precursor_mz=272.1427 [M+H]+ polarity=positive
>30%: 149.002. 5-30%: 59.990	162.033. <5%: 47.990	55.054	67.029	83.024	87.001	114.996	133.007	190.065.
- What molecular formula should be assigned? C12H21N3O2S
- Give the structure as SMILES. CCn1cncc1S(=O)(=O)N(C)C1(C)CCCC1
- Instrument: Orbitrap ID-X
- CE: NCE 60
